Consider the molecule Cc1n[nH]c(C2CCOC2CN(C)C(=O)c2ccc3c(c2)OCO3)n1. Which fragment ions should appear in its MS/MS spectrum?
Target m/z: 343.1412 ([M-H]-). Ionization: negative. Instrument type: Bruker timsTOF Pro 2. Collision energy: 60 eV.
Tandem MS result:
strong (>30%): 91.0192 121.0294
medium (5-30%): 65.0030 134.0725
weak (<5%): 122.0717 149.0821
